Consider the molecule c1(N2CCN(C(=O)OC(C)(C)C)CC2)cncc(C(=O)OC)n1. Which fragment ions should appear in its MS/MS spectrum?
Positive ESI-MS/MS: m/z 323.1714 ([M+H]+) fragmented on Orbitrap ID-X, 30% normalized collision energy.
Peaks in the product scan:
267.1089[418] [C11H15N4O4+]
249.0983[48] [C11H13N4O3+]
223.1191[999] [C10H15N4O2+]
209.1035[223] [C9H13N4O2+]
181.1085[174] [C8H13N4O+]
180.0769[100] [C8H10N3O2+]
163.0978[956] [C8H11N4+]
57.0698[99] [C4H9+]
